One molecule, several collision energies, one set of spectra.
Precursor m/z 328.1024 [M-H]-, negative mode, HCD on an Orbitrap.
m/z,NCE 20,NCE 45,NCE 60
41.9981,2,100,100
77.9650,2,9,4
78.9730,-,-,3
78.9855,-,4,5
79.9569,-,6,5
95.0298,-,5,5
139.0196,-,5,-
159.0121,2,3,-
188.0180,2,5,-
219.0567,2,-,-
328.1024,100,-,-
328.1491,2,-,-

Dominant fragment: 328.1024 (C15H19FNO4S-) at low energy, 41.9981 (CNO-) at high energy.
Question: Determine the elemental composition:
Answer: C15H20FNO4S
Question: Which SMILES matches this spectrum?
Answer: O=C(CCC1CCCOC1)NS(=O)(=O)Cc1cccc(F)c1
